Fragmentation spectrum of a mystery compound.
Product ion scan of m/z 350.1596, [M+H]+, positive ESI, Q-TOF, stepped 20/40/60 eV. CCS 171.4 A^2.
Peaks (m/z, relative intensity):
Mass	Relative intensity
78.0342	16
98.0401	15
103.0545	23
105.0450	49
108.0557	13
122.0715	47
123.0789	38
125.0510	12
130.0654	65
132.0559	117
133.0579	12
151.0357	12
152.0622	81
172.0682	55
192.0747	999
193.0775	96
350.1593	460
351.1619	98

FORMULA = C17H18F3N5
GROUPS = secondary amine, nitrile, benzene ring, trifluoromethyl
NAME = 4-[1-({[8-(trifluoromethyl)-5H,6H,7H,8H-[1,2,4]triazolo[4,3-a]pyridin-3-yl]methyl}amino)ethyl]benzonitrile
SMILES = CC(NCc1nnc2n1CCCC2C(F)(F)F)c1ccc(C#N)cc1
